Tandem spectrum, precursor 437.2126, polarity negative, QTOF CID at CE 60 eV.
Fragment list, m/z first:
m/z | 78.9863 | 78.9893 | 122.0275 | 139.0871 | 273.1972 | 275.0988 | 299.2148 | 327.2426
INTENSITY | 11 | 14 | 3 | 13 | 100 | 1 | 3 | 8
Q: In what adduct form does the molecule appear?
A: [M+HCOO]-
Q: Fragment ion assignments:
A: 273.1972 C17H25N2O-, 139.0871 C7H11N2O-, 78.9863 CH3O2S-
Q: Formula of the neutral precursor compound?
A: C21H32N2O3S
Q: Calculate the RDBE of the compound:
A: 7
Q: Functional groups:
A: amide, sulfone, tertiary amine, benzene ring
Q: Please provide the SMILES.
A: CC(C)(C)c1ccc(C2(NC(=O)CN3CCS(=O)(=O)CC3)CCCC2)cc1
